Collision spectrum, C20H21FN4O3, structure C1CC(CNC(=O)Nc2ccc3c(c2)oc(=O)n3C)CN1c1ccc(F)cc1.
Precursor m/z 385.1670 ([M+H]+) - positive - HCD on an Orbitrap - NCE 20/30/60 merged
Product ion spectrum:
385.167 7 C20H22FN4O3+
221.109 100 C12H14FN2O+
195.129 20 C11H16FN2+
178.103 26 C11H13FN+
176.087 33 C11H11FN+
165.066 5 C8H9N2O2+
163.079 4 C10H10FN+
163.050 5 C8H7N2O2+
150.071 13 C9H9FN+
136.056 3 C8H7FN+
124.056 14 C7H7FN+
122.040 10 C7H5FN+
121.076 3 C7H9N2+
55.054 16 C4H7+
